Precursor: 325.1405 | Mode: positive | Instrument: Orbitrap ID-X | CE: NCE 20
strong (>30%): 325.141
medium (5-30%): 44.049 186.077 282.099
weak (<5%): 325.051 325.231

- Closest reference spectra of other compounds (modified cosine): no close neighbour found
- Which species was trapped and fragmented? [M+H]+
- Neutral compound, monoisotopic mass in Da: 324.1335
- Formula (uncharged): C16H16N6O2
- Give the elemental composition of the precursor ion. C16H17N6O2+
- Report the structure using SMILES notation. C1OCC2CNCC12c1nc(-c2ccnc(-n3cccn3)c2)no1
- Name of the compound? rac-4-{5-[(3aR,6aR)-hexahydro-1H-furo[3,4-c]pyrrol-3a-yl]-1,2,4-oxadiazol-3-yl}-2-(1H-pyrazol-1-yl)pyridine
